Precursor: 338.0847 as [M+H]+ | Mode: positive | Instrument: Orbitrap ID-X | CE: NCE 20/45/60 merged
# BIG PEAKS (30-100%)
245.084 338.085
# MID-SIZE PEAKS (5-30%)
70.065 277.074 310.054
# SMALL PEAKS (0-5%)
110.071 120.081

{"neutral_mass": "337.0773", "precursor_ion": "C19H16NO3S+", "fragments": "310.054 C17H12NO3S+; 245.084 C17H11NO+", "formula": "C19H15NO3S", "rdbe": "13", "groups": "sulfone, benzene ring", "smiles": "CCS(=O)(=O)c1ccc2oc(-c3ccc4ccccc4c3)nc2c1", "name": "Ezutromid"}
